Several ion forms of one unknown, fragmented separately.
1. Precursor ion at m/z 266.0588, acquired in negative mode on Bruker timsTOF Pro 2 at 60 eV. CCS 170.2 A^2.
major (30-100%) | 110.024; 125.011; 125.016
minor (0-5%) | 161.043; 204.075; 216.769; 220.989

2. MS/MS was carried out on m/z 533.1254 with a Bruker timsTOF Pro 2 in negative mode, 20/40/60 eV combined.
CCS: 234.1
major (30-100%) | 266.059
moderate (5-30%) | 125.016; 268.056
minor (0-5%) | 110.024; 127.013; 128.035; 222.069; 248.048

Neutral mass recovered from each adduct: 267.0661 from 266.0588 as [M-H]-, 267.0663 from 533.1254 as [2M-H]-.
Which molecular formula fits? C13H14ClNO3
Note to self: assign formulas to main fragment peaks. from the [M-H]- precursor, 125.016 C7H6Cl-, 125.011 C5H3NO3-, 110.024 C5H4NO2-
Proposed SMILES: O=C(O)C1CC1C(=O)NCCc1ccccc1Cl
